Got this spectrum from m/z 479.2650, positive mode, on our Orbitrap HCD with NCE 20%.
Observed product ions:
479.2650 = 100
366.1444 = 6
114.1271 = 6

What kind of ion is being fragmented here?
[M+H]+
Elemental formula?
C27H34N4O4
Which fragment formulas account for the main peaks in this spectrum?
366.1444 C20H20N3O4+, 114.1271 C7H16N+
Which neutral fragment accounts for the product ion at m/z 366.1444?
C7H15N
Best-matching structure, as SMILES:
CCC1CCCCN1CCCNC(=O)c1ccc2c(=O)n(Cc3ccc(OC)cc3)c(=O)[nH]c2c1
